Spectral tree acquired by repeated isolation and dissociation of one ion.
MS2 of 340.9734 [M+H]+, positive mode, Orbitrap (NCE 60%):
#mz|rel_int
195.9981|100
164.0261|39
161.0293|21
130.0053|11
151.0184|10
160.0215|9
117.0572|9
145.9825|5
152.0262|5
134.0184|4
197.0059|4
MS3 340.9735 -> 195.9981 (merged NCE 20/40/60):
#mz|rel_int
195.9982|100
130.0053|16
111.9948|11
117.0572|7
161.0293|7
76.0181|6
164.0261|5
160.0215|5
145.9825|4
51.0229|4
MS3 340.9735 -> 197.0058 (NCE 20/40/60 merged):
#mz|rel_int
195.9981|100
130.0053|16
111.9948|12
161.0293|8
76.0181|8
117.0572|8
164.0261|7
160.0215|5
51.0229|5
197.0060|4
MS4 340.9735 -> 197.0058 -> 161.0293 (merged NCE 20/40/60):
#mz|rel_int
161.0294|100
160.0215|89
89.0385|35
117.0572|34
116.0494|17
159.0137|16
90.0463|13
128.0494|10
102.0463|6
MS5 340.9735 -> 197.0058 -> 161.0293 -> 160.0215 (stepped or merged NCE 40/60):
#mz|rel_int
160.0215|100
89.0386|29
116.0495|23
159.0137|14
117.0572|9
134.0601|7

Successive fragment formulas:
C14H11Cl2N2S2+ -(C5H4ClNS)-> C9H7ClNS+
C14H11Cl2N2S2+ -(C5H3ClNS)-> C9H8ClNS+ -(ClH)-> C9H7NS+ -(H)-> C9H6NS+
What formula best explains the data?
C14H10Cl2N2S2
Q: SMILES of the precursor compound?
Clc1ccc(SCC#CCSc2ccc(Cl)cn2)nc1
